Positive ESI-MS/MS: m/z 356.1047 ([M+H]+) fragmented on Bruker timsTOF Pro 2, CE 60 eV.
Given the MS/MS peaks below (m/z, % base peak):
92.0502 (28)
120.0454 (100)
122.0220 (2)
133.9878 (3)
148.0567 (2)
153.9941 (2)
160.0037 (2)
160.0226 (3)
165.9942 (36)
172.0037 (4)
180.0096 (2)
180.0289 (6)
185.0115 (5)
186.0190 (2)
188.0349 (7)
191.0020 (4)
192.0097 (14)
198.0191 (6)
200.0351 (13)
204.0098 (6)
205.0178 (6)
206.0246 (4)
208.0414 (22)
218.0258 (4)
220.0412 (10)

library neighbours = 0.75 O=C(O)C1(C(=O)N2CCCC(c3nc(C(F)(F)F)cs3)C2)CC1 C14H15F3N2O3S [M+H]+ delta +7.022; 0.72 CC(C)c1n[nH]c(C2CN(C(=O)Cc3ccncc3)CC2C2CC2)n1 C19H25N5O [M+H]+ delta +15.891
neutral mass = 355.0966
formula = C16H16F3N3OS
smiles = O=C(Cc1ccncc1)N1CCCC(c2nc(C(F)(F)F)cs2)C1
name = 2-(pyridin-4-yl)-1-{3-[4-(trifluoromethyl)-1,3-thiazol-2-yl]piperidin-1-yl}ethan-1-one
